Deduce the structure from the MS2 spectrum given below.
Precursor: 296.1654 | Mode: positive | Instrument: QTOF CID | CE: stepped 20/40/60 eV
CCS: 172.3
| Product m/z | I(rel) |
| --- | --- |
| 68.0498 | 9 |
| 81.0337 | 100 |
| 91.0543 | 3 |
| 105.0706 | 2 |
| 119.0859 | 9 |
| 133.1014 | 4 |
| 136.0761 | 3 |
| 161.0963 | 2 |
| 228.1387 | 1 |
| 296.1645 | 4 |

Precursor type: [M+H]+. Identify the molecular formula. C19H21NO2. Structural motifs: amide, benzene ring, furan, alkyne. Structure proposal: C#CCN(Cc1ccco1)C(=O)CCc1ccc(CC)cc1.
